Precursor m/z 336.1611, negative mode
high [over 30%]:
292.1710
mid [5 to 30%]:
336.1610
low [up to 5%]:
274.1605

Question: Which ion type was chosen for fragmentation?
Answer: [M-H]-
Question: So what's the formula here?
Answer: C21H23NO3
Question: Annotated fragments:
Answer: 292.1710 C20H22NO-
Question: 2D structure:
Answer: CCc1cccc(CC)c1NC(=O)C1(C)Cc2ccccc2C(=O)O1
Question: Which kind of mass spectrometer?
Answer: Bruker timsTOF Pro 2
Question: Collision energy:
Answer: 20 eV
Question: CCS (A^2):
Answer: 181.3
